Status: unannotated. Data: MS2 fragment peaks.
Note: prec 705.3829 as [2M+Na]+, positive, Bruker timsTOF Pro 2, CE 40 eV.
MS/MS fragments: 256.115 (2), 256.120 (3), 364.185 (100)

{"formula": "C17H23N7O", "smiles": "c1(C(=O)N(C)C(C)c2cnn(C)c2)cc(-c2c(C)nn(C)c2C)n[nH]1"}
